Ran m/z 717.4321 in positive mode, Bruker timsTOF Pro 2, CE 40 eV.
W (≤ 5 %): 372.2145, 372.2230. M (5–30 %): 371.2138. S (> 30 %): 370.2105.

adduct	[2M+Na]+
formula	C19H29N3O3
